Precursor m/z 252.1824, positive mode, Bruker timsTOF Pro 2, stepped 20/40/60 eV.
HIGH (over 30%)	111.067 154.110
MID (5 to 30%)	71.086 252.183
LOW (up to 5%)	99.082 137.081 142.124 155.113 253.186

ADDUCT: [M+H]+
FORMULA: C12H21N5O
SMILES: CCC(C)(C)C(=O)NC(C)c1nnnn1C1CC1
